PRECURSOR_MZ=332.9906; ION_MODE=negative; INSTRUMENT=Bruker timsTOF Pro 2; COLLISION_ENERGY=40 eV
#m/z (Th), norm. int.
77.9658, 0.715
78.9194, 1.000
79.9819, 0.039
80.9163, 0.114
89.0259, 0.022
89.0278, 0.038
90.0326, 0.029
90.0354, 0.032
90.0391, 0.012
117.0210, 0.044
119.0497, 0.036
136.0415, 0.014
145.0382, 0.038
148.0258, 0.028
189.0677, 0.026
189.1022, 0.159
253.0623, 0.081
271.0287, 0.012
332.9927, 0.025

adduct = [M-H]-
formula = C11H15BrN2O3S
precursor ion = C11H14BrN2O3S-
fragments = 253.0623 C11H13N2O3S-, 79.9819 H2NO2S-, 78.9194 Br-, 77.9658 NO2S-
diagnostic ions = 78.9194 = bromide
name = 4-bromo-N,N-diethyl-3-sulfamoylbenzamide
smiles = CCN(CC)C(=O)c1ccc(Br)c(S(N)(=O)=O)c1
